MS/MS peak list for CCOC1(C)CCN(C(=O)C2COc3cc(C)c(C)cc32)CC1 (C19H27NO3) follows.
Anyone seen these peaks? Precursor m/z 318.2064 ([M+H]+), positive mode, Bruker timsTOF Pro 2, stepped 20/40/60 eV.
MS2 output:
91.0549/7
98.0972/4
117.0707/3
119.0865/47
147.0816/67
204.1029/8
272.1650/100
318.2071/10
Ion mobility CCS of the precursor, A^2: 180.3
